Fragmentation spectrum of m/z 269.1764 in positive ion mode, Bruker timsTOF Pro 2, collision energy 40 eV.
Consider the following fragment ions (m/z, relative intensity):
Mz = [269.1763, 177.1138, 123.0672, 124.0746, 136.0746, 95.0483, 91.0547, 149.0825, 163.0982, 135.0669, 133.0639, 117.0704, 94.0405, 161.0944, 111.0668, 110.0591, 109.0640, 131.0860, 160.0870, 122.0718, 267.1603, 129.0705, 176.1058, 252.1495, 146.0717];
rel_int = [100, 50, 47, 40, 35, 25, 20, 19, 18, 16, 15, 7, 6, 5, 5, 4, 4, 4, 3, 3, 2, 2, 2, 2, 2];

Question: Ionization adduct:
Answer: [M+H]+
Question: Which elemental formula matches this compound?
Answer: C16H20N4
Question: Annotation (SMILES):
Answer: Nc1nccc(N2CCC(Cc3ccccc3)CC2)n1
Question: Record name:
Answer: 4-(4-benzylpiperidin-1-yl)pyrimidin-2-amine
